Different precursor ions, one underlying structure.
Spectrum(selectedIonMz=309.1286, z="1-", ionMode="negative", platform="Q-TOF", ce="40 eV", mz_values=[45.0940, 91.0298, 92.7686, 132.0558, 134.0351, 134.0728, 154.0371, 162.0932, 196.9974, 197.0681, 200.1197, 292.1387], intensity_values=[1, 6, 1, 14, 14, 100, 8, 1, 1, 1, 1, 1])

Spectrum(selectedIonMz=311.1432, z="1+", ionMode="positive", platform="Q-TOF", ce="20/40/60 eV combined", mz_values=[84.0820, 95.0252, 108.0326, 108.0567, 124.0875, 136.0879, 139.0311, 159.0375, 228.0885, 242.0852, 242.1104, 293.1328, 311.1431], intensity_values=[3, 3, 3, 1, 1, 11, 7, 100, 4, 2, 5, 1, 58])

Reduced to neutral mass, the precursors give 310.1359 from 309.1286 as [M-H]-, 310.1359 from 311.1432 as [M+H]+.
FORMULA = C13H16F2N6O
FRAGMENTS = from the [M-H]- precursor, 134.0728 C7H8N3-, 134.0351 C6H4N3O-, 132.0558 C7H6N3-, 91.0298 C5H3N2-
SMILES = O=C(c1ccn(CC(F)F)n1)N1CCCCC1c1nc[nH]n1
